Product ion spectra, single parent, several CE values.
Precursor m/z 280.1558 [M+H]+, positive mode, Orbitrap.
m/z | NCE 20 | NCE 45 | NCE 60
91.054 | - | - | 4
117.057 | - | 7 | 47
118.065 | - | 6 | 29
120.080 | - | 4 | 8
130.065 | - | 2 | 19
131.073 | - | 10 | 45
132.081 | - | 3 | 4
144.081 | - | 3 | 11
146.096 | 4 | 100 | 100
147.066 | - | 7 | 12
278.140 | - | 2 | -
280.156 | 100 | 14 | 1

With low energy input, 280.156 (C16H18N5+) is the prominent product ion; with high energy input, 146.096 (C10H12N+) is.
Fragment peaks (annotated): 147.066 C7H7N4+, 146.096 C10H12N+, 144.081 C10H10N+, 131.073 C9H9N+, 130.065 C9H8N+, 118.065 C8H8N+, 117.057 C8H7N+. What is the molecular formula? C16H17N5. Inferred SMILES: c1ccc(C2CCN(c3ncnc4[nH]ccc34)CC2)nc1.
